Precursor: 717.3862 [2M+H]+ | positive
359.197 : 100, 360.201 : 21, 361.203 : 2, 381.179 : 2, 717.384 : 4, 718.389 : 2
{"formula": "C20H26N2O4", "fragments": "359.197 C20H27N2O4+", "rdbe": "9", "instrument": "Bruker timsTOF Pro 2", "collision_energy": "20 eV", "ccs": "260.1"}
